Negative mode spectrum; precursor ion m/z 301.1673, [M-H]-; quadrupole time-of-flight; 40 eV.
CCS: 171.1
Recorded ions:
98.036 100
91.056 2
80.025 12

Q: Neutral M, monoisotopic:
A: 302.1743
Q: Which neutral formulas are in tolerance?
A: C8H24ClFN8O (0.0 ppm), C16H22N4O2 (+1.0 ppm), C11H23ClN8 (+3.8 ppm), C15H27ClN2O2 (-5.1 ppm), C14H21F3N4 (+9.1 ppm); 17 CHNOPSFCl formulas within 10 ppm
Q: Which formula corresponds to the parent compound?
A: C16H22N4O2
Q: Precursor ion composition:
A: C16H21N4O2-
Q: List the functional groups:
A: amide, benzene ring
Q: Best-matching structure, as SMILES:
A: CC(C)(C)C(Cc1ccccc1)NC(=O)Cn1cn[nH]c1=O
Q: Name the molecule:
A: N-(3,3-dimethyl-1-phenylbutan-2-yl)-2-(5-oxo-4,5-dihydro-1H-1,2,4-triazol-4-yl)acetamide
